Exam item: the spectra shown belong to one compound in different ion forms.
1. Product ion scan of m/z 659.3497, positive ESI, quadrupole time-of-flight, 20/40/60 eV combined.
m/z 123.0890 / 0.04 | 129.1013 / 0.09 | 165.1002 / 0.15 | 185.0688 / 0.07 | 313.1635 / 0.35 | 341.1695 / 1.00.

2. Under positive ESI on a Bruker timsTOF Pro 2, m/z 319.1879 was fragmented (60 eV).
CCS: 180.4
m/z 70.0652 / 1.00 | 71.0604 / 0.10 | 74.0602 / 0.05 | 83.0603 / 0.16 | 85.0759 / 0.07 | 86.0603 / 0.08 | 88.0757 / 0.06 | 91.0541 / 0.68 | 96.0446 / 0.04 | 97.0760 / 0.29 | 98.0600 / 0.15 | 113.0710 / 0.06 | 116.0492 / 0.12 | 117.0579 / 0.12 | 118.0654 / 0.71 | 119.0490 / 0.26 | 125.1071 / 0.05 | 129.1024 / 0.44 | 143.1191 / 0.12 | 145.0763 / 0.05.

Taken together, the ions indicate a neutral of 318.1802 from 659.3497 as [2M+Na]+, 318.1806 from 319.1879 as [M+H]+.
Question: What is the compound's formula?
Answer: C15H22N6O2
Question: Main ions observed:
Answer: from the [2M+Na]+ precursor, 341.1695 C15H22N6NaO2+, 165.1002 C7H14N2NaO+, 129.1013 C6H13N2O+, 123.0890 C5H12N2Na+
Question: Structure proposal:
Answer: CNCC(O)CN(C)C(=O)Cn1nnc(-c2ccc(C)cc2)n1
